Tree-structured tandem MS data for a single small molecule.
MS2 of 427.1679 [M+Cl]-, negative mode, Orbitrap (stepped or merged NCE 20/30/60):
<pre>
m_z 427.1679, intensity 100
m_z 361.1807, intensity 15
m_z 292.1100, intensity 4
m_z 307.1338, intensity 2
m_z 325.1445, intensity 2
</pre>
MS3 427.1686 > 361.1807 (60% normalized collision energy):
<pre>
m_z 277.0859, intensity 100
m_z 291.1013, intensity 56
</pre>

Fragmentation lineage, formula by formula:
C22H29ClFO5- -(CH3ClO)-> C21H26FO4-
FORMULA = C22H29FO5
SMILES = CC1CC2C3CCC4=CC(=O)C=CC4(C)C3(F)C(O)CC2(C)C1(O)C(=O)CO
